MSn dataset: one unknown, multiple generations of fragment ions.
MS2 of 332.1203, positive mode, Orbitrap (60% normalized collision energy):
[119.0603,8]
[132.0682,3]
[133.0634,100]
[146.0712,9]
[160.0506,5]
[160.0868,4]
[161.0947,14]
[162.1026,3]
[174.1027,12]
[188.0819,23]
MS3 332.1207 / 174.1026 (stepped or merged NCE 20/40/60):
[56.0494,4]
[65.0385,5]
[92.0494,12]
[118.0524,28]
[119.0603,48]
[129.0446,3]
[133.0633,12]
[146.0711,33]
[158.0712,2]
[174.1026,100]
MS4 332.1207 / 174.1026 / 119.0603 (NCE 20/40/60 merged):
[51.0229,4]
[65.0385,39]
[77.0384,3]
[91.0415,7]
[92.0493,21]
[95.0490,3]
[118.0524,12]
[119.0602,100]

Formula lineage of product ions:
C17H16F2N3O2+, minus C7H4F2O2 gives C10H12N3+, minus C3H5N gives C7H7N2+
adduct	[M+H]+
formula	C17H15F2N3O2
smiles	CCn1c(NC(=O)COc2ccc(F)cc2F)nc2ccccc21
name	2-(2,4-difluorophenoxy)-N-(1-ethyl-1H-benzimidazol-2-yl)acetamide
